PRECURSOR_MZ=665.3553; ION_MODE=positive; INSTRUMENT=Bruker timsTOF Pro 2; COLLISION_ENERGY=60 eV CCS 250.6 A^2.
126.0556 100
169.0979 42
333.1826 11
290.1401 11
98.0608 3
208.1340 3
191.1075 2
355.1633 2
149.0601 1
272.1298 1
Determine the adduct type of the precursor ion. [2M+H]+
Neutral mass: 332.1736
What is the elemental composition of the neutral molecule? C18H24N2O4
Which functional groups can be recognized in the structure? amide; lactam; benzene ring
Structure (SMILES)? CN1CC(C(=O)NCCOc2cccc3c2OC(C)(C)C3)CC1=O
